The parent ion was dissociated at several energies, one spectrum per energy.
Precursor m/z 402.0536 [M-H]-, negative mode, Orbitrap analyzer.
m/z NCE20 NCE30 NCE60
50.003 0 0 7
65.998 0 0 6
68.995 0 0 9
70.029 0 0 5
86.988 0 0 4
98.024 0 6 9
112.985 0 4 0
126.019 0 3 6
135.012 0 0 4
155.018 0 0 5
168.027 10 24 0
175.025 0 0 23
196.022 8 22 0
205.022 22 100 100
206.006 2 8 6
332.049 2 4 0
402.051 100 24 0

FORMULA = C13H11F6N3O5
SMILES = CC(O)(CNC(=O)C(F)(F)F)C(=O)Nc1ccc([N+](=O)[O-])c(C(F)(F)F)c1
NAME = Topilutamide
